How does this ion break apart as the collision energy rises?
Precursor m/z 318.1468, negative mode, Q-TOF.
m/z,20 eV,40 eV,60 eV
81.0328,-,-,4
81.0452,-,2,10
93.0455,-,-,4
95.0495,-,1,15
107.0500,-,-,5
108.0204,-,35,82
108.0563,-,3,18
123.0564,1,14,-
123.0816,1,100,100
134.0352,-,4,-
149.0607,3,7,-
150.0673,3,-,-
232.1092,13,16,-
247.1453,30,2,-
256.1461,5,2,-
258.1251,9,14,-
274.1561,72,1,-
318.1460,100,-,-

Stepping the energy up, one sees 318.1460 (C16H20N3O4-) lose its lead to 123.0816 (C8H11O-).
1. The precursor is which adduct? [M-H]-
2. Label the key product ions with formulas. 274.1561 C15H20N3O2-; 258.1251 C14H16N3O2-; 232.1092 C12H14N3O2-; 123.0816 C8H11O-; 123.0564 C6H7N2O-; 108.0563 C5H6N3-; 108.0204 C4H2N3O-; 95.0495 C6H7O-
3. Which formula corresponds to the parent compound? C16H21N3O4
4. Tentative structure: CCc1cc(C(=O)Nc2cnn(C(C)(C)C(=O)O)c2)oc1CC
